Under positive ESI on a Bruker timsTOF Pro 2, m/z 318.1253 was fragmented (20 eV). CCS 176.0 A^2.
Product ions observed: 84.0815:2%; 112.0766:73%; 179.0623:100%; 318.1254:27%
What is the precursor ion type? [M+H]+. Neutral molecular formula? C16H16FN3O3. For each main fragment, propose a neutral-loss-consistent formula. 179.0623 C9H8FN2O+; 112.0766 C6H10NO+. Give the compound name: N-[4-(2-fluorophenyl)-1,3-oxazol-2-yl]-1-methyl-6-oxopiperidine-2-carboxamide. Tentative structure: CN1C(=O)CCCC1C(=O)Nc1nc(-c2ccccc2F)co1.
